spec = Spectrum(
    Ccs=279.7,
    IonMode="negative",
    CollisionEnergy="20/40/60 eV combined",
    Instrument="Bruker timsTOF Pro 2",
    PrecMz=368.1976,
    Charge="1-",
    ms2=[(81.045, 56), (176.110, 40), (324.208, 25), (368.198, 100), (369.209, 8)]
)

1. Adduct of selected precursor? [M-H]-
2. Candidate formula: C21H27N3O3
3. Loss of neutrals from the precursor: CO2 (carbon dioxide) to 324.208
4. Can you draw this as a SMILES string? Cc1cc(C)cc(CCC(=O)N2CCC(n3ncc(C(=O)O)c3C)CC2)c1
